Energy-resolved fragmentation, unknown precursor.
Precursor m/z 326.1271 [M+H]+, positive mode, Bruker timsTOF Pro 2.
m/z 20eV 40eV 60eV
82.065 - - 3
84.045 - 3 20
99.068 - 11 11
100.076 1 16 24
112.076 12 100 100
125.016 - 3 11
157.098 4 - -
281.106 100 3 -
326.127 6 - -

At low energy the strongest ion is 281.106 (C14H18ClN2O2+), but at high energy 112.076 (C6H10NO+) outgrows it.
{"fragments": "281.106 C14H18ClN2O2+, 125.016 C7H6Cl+, 112.076 C6H10NO+, 100.076 C5H10NO+, 99.068 C5H9NO+, 84.045 C4H6NO+", "formula": "C15H20ClN3O3", "smiles": "CC1OCCN(CC(=O)NCc2cccc(Cl)c2)C1C(N)=O"}
